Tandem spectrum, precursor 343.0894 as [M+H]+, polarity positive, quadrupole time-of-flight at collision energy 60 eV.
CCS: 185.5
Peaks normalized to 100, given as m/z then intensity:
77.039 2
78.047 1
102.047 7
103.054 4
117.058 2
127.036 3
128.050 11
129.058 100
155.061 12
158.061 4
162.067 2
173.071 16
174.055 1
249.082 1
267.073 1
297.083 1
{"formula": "C18H12F2N2O3", "groups": "carboxylic acid; amide; benzene ring; pyridine; aryl fluoride", "smiles": "O=C(NC(C(=O)O)c1ccc(F)cc1F)c1ccc2ncccc2c1", "name": "2-(2,4-difluorophenyl)-2-[(quinolin-6-yl)formamido]acetic acid"}
